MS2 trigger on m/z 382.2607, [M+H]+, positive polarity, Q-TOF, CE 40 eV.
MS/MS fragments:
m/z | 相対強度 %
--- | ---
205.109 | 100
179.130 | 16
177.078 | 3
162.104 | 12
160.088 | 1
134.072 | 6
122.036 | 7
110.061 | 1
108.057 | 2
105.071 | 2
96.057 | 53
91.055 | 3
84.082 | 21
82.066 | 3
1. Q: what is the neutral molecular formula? C22H31N5O
2. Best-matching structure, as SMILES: CC(C)C(CNC(=O)N1CCC(Nc2cccnn2)CC1)Cc1ccccc1
3. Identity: N-(2-benzyl-3-methylbutyl)-4-[(pyridazin-3-yl)amino]piperidine-1-carboxamide
